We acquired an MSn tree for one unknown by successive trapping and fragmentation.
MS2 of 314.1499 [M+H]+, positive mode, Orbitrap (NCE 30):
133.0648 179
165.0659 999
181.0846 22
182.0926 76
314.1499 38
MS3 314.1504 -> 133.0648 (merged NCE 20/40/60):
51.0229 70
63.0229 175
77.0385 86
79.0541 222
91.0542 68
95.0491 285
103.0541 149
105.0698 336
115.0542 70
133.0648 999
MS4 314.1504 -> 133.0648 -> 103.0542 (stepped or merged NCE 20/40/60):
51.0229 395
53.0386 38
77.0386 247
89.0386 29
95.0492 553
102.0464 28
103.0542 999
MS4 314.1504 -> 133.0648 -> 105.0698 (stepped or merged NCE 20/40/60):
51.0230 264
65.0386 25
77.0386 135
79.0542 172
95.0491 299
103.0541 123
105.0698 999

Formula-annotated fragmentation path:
C17H20N3O3+ -(C8H11N3O2)-> C9H9O+ -(CH2O)-> C8H7+
C17H20N3O3+ -(C8H11N3O2)-> C9H9O+ -(CO)-> C8H9+
Elemental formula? C17H19N3O3. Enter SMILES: c1c(CNC(=O)NC2c3ccccc3CC2O)ccnc1OC.
